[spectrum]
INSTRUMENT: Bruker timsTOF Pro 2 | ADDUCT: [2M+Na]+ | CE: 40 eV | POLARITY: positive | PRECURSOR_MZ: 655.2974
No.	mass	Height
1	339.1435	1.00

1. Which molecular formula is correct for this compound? C16H20N4O3
2. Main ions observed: 339.1435 C16H20N4NaO3+
